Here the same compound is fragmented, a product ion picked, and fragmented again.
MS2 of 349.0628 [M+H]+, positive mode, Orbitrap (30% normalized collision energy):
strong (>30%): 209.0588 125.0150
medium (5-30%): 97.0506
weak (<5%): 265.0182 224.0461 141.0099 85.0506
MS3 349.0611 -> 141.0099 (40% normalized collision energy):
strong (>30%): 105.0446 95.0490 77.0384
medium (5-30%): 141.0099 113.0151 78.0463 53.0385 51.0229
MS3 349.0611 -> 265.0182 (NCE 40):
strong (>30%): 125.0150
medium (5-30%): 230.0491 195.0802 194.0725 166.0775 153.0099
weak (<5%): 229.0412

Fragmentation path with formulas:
C16H15Cl2N4O+ -(C9H9ClN4)-> C7H6ClO+
C16H15Cl2N4O+ -(C2H4N4)-> C14H11Cl2O+
{"formula": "C16H14Cl2N4O", "smiles": "Clc1ccc(OCc2ccccc2Cl)c(CNc2ncn[nH]2)c1"}
